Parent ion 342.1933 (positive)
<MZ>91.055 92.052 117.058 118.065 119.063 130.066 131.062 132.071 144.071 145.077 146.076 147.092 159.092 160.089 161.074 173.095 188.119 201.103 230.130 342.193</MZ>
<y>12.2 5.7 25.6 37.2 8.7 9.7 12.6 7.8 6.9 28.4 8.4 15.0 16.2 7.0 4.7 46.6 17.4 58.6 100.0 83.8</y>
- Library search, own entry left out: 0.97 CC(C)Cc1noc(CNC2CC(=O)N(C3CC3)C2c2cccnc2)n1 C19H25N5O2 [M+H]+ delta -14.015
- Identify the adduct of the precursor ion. [M+H]+
- What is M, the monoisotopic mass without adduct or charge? 341.1852
- Which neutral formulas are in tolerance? C15H24FN5O3 (-0.9 ppm), C18H23N5O2 (+2.5 ppm), C17H28ClN3O2 (-2.9 ppm), C18H31NOS2 (+3.9 ppm); 32 CHNOPSFCl formulas within 10 ppm
- Composition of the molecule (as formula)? C18H23N5O2
- Candidate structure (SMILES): CC(C)c1noc(CNC2CC(=O)N(C3CC3)C2c2cccnc2)n1
- What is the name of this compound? (4R,5S)-1-cyclopropyl-4-({[3-(propan-2-yl)-1,2,4-oxadiazol-5-yl]methyl}amino)-5-(pyridin-3-yl)pyrrolidin-2-one
- Instrument: Bruker timsTOF Pro 2
- Energy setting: stepped 20/40/60 eV
- Collision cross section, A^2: 184.7
